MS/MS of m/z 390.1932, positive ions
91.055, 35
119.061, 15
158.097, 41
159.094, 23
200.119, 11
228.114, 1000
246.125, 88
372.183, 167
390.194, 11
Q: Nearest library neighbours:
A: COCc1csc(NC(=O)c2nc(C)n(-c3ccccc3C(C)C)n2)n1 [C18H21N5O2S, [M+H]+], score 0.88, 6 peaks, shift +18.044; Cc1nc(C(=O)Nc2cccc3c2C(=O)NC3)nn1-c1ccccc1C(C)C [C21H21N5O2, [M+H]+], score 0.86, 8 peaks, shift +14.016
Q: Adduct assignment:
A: [M+H]+
Q: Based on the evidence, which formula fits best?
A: C22H23N5O2
Q: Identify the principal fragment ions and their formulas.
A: 372.183 C22H22N5O+; 228.114 C13H14N3O+; 91.055 C7H7+
Q: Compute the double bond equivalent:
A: 14
Q: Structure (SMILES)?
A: N(C(=O)c1nc(C)n(-c2ccccc2C(C)C)n1)c1ccc2c(c1)CCC(=O)N2
Q: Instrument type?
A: Bruker timsTOF Pro 2
Q: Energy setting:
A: 40 eV
Q: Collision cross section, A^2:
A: 208.3
